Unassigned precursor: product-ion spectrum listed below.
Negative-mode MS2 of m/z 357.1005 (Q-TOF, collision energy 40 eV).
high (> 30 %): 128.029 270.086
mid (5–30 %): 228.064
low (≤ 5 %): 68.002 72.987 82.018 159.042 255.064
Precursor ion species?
[M-H]-
What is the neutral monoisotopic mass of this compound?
358.1075
State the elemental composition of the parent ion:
C15H16F3N4OS-
Interpreted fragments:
228.064 C11H9F3NO-, 128.029 C4H6N3S-
Composition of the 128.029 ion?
C4H6N3S-
Formula:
C15H17F3N4OS
RDBE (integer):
8
Structure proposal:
C(C)c1nnc(NC(=O)CN(C)Cc2ccc(C(F)(F)F)cc2)s1
